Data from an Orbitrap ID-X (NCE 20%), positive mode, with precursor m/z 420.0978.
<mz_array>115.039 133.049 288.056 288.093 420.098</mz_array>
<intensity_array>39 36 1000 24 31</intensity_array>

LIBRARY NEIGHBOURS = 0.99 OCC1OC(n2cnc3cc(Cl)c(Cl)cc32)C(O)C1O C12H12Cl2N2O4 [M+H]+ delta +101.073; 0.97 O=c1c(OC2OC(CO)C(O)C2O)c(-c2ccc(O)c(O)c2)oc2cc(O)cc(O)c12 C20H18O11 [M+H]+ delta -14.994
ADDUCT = [M+H]+
FORMULA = C17H17N5O6S
PRECURSOR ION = C17H18N5O6S+
FRAGMENTS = 288.056 C12H10N5O2S+, 133.049 C5H9O4+, 115.039 C5H7O3+
NEUTRAL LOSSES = C5H8O4 (an anhydropentose) to 288.056
GROUPS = alcohol; nitro; thioether; benzene ring; imidazole; pyrimidine
SMILES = O=[N+]([O-])c1ccc(CSc2ncnc3c2ncn3C2OC(CO)C(O)C2O)cc1
